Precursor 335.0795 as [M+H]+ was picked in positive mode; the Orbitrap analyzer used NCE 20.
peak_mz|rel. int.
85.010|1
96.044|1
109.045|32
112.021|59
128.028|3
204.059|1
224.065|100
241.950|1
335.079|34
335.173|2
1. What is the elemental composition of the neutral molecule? C15H15FN4S2
2. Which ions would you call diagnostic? 109.045 = fluorobenzyl
3. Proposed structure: Cc1nnc(SCc2ccccc2F)n1NCc1cccs1
